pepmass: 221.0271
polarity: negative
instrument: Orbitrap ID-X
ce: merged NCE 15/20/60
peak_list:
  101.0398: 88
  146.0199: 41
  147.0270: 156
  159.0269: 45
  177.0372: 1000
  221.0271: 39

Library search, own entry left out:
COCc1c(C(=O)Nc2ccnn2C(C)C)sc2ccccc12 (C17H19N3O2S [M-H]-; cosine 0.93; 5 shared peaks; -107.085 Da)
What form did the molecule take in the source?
[M-H]-
So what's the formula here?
C11H10O3S
Major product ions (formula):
177.0372 C10H9OS-, 159.0269 C10H7S-, 147.0270 C9H7S-, 146.0199 C9H6S-
Key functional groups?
carboxylic acid; methoxy; benzene ring; thiophene
Connectivity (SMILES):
COCc1c(C(=O)O)sc2ccccc12
